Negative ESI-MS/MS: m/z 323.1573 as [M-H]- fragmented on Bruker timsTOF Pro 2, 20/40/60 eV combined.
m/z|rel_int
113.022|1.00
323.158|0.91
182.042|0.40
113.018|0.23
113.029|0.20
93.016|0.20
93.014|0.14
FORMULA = C17H22F2N2O2
SMILES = CC(NC(=O)NC1C2CCOC2C1(C)C)c1ccc(F)c(F)c1
